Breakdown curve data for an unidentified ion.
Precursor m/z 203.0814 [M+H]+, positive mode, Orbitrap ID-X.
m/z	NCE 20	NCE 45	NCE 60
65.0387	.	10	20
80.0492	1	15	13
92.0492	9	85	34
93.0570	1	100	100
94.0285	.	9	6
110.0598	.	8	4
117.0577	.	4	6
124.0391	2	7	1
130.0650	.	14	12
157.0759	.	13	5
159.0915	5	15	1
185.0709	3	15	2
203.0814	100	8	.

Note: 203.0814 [C11H11N2O2+] is the top peak at low CE, replaced by 93.0570 [C6H7N+] once the energy is high.
1. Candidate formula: C11H10N2O2
2. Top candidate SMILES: O=C(O)c1cccn1Cc1cccnc1
